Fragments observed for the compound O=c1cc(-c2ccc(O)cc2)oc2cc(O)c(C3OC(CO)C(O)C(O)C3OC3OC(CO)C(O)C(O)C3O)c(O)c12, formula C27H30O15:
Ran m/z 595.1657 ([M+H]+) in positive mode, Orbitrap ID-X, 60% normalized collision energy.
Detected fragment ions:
# Dominant, >30%
283.0605 [C16H11O5+], 309.0761 [C18H13O5+], 313.0712 [C17H13O6+]
# Intermediate, 5-30%
267.0654 [C16H11O4+], 295.0604 [C17H11O5+], 323.0918, 337.0711 [C19H13O6+], 349.0706 [C20H13O6+]
